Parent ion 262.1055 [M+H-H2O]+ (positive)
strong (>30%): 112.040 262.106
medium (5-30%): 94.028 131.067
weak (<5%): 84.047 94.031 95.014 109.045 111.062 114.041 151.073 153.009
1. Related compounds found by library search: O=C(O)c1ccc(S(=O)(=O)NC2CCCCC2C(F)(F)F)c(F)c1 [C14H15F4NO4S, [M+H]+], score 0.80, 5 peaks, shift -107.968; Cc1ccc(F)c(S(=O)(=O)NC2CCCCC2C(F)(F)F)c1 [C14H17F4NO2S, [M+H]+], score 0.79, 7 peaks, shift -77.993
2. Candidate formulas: C12H16F3NO3 (+2.0 ppm), C9H17F4NO4 (-2.1 ppm), C18H17NS (+2.2 ppm), C10H13N7O3 (+2.9 ppm); 19 CHNOPSFCl formulas within 10 ppm
3. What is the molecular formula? C12H16F3NO3
4. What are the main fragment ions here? 151.073 C7H10F3+; 131.067 C7H9F2+; 112.040 C5H6NO2+; 94.028 C5H4NO+
5. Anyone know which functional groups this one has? carboxylic acid, amide, trifluoromethyl
6. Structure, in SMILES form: O=C(O)C1CC1C(=O)NC1CCCC(C(F)(F)F)C1
7. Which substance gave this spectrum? 2-{[3-(trifluoromethyl)cyclohexyl]carbamoyl}cyclopropane-1-carboxylic acid
8. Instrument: Bruker timsTOF Pro 2
9. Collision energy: 20 eV
10. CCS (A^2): 155.3
